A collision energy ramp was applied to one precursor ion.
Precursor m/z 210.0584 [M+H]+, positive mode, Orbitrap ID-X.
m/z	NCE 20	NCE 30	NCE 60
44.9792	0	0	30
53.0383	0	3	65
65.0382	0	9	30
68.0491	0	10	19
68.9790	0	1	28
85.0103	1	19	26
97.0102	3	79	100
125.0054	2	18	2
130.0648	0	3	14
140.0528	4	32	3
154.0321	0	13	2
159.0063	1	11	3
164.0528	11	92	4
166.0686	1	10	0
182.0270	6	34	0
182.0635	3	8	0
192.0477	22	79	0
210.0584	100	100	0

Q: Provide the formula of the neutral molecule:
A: C10H11NO2S
Q: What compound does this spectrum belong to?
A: dicyclopropyl-1,3-thiazole-5-carboxylic acid
Q: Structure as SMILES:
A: O=C(O)c1sc(C2CC2)nc1C1CC1
